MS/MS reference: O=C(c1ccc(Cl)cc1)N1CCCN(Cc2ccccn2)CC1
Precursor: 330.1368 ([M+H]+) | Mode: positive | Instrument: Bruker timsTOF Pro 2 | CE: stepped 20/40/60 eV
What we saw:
138.995;100% [C7H4ClO+]|330.137;76% [C18H21ClN3O+]|111.000;39% [C6H4Cl+]|196.053;21% [C10H11ClNO+]|135.092;9% [C8H11N2+]|92.050;9% [C6H6N+]|75.023;4% [C6H3+]|149.108;4% [C9H13N2+]|208.053;4% [C11H11ClNO+]|147.092;3% [C9H11N2+]|287.095;3% [C16H16ClN2O+]
CCS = 176.5
